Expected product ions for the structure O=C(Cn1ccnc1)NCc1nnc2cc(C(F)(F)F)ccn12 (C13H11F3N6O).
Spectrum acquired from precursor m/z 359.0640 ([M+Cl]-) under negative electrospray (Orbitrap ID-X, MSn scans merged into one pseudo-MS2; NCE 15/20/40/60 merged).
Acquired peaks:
**S, 30-100%** 323.0873,186.0282
**M, 5-30%** 359.0638,242.0419,241.0340,240.0262,159.0175,134.0222,67.0300,41.9983
**W, 0-5%** 199.0360,89.0146
